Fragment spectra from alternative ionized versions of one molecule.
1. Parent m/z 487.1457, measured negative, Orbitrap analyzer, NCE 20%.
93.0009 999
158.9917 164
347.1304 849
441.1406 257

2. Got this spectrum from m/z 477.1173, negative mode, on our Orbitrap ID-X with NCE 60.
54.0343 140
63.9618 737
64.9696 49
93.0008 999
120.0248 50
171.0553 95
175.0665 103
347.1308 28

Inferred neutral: 442.1475 from 487.1457 as [M+HCOO]-, 442.1479 from 477.1173 as [M+Cl]-
Formula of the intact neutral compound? C22H23FN4O3S. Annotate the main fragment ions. from the [M+HCOO]- precursor, 441.1406 C22H22FN4O3S-; 93.0009 C2H5O2S-. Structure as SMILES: CCS(=O)(=O)N1CCCc2cc(NC(=O)c3cc(-c4ccc(F)cc4)nn3C)ccc21.
